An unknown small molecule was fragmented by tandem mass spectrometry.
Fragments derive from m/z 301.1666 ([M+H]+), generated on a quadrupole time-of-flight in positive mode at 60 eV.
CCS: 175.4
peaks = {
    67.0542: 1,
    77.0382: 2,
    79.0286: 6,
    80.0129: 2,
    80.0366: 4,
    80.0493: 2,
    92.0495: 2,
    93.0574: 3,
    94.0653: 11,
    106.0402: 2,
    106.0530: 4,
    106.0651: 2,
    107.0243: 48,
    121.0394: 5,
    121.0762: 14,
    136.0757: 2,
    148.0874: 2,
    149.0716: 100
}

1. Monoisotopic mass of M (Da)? 300.1586
2. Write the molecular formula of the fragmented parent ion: C16H21N4O2+
3. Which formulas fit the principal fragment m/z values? 149.0716 C8H9N2O+, 121.0762 C7H9N2+, 107.0243 C5H3N2O+, 94.0653 C6H8N+, 79.0286 C4H3N2+
4. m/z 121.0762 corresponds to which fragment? C7H9N2+
5. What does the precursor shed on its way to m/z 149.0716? C8H12N2O
6. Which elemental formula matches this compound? C16H20N4O2
7. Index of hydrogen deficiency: 9
8. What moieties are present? amide; alcohol; pyridine; imidazole
9. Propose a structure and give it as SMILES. O=C(NC(CO)Cc1cccnc1)c1cn2c(n1)CCCC2
